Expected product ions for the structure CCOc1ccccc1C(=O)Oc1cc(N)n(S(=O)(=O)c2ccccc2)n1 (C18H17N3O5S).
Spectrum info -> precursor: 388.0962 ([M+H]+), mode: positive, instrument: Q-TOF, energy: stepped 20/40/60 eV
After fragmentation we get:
93.035|10%
121.030|65%
149.061|100%
Ion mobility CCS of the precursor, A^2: 191.6
